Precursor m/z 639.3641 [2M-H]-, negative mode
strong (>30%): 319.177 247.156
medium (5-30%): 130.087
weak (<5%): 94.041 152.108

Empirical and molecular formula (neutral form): C16H24N4O3. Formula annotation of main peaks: 319.177 C16H23N4O3-; 247.156 C13H19N4O-; 130.087 C6H12NO2-. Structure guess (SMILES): CC(C)N(CCC(=O)O)C(=O)C1CCN(c2cnccn2)CC1. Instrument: Bruker timsTOF Pro 2. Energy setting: 40 eV. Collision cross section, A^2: 258.8.
